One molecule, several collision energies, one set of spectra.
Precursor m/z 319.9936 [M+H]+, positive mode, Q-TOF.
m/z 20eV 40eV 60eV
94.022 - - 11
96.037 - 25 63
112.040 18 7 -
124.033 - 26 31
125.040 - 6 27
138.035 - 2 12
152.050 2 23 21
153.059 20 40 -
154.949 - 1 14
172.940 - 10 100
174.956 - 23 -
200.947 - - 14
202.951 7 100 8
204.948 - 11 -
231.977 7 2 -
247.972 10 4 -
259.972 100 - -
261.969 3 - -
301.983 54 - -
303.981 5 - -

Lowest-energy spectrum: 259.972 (C9H8BrFNO2+) on top. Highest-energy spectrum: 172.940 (C6H3BrF+) on top.
1. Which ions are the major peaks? 301.983 C11H10BrFNO3+, 259.972 C9H8BrFNO2+, 202.951 C7H5BrFO+, 174.956 C6H5BrF+, 172.940 C6H3BrF+, 154.949 C6H4Br+, 153.059 C8H8FNO+, 152.050 C8H7FNO+
2. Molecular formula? C11H11BrFNO4
3. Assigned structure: O=C(O)CCNC(=O)COc1ccc(F)cc1Br
4. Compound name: 3-[2-(2-bromo-4-fluorophenoxy)acetamido]propanoic acid
